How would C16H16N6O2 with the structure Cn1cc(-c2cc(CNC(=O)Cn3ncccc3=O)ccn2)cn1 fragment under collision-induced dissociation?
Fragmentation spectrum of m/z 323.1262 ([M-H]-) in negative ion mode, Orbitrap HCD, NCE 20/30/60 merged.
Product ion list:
81.0213 60
82.0291 17
109.0401 100 C5H5N2O-
